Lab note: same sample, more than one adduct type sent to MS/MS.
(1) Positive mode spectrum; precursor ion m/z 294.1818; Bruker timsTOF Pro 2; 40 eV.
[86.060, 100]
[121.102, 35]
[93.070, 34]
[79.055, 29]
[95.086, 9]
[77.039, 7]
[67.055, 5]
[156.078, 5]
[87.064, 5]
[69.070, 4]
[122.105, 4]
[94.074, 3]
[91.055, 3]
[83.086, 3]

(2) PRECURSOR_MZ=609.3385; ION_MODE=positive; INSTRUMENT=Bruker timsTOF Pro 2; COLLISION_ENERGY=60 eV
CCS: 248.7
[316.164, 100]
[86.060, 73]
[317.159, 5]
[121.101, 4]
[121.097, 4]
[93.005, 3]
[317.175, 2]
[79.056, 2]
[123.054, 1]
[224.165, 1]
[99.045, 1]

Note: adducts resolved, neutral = 293.1745 from 294.1818 as [M+H]+, 293.1746 from 609.3385 as [2M+Na]+.
What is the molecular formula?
C15H23N3O3
Label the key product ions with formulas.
from the [2M+Na]+ precursor, 316.164 C15H23N3NaO3+; 121.101 C9H13+; 93.005 C2H2N2NaO+; 86.060 C4H8NO+
Annotated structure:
O=C(CCC1CCCCC1)N1CCOCC1c1ncon1
